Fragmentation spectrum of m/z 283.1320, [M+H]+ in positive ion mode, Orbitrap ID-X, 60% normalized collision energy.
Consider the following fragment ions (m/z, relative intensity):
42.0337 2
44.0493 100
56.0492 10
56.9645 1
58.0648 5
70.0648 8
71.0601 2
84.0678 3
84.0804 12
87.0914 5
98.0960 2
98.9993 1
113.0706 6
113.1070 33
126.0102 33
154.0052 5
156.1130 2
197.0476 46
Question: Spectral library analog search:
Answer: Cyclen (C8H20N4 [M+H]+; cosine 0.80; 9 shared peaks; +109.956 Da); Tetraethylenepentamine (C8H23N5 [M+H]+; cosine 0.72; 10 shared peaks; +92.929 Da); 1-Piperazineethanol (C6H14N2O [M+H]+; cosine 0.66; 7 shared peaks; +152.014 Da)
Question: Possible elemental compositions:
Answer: C13H19ClN4O (-0.1 ppm), C10H22N2O5S (-0.8 ppm), C8H16F2N6O3 (-1.7 ppm), C18H18O3 (-3.1 ppm); 13 CHNOPSFCl formulas within 5 ppm
Question: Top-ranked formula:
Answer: C13H19ClN4O
Question: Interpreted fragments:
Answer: 197.0476 C9H10ClN2O+; 126.0102 C6H5ClN+; 113.1070 C6H13N2+; 84.0804 C5H10N+; 44.0493 C2H6N+
Question: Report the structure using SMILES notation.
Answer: O=C(NCCN1CCNCC1)Nc1ccc(Cl)cc1
Question: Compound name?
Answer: 3-(4-Chlorophenyl)-1-[2-(piperazin-1-yl)ethyl]urea
